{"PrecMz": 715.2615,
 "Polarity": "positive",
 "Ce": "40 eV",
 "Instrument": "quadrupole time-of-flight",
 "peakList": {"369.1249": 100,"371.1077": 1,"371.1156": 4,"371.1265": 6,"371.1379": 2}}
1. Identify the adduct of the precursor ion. [2M+Na]+
2. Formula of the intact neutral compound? C18H22N2O3S
3. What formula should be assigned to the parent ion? C36H44N4NaO6S2+
